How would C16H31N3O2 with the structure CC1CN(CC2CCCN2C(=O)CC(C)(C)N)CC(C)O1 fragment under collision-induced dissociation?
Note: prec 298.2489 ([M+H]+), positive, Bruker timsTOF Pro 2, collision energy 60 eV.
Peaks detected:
82.066 5
83.049 9
84.081 100
126.092 49
166.124 6
